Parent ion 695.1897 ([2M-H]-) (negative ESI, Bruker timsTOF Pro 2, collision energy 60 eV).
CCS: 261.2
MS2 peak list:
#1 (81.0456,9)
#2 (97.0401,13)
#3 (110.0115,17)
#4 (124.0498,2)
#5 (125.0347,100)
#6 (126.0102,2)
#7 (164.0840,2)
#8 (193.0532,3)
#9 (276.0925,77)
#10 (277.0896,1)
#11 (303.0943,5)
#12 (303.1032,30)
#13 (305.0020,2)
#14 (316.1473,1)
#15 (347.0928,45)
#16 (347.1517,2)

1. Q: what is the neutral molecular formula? C16H17ClN4O3
2. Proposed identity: 5-{[1-(3-chlorophenyl)pyrrolidin-3-yl]carbamoyl}-1-methyl-1H-pyrazole-3-carboxylic acid
3. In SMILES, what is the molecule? Cn1nc(C(=O)O)cc1C(=O)NC1CCN(c2cccc(Cl)c2)C1
